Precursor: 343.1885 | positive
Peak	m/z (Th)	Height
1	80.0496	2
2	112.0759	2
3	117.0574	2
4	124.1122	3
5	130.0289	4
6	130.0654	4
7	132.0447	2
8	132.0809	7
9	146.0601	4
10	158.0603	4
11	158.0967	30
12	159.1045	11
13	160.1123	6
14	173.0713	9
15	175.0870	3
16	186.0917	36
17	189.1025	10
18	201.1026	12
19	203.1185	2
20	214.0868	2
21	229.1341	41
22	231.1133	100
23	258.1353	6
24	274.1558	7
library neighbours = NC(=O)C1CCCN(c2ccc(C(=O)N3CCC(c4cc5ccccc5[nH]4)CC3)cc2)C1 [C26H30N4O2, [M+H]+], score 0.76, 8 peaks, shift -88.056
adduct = [M+H]+
neutral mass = 342.1804
formula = C17H22N6O2
fragments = 231.1133 C13H15N2O2+; 229.1341 C14H17N2O+; 201.1026 C12H13N2O+; 186.0917 C12H12NO+; 158.0967 C11H12N+
smiles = O=C(NCCn1cncn1)c1ccc(N2CCCC(C(N)=O)C2)cc1
instrument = Orbitrap ID-X
collision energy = NCE 60%
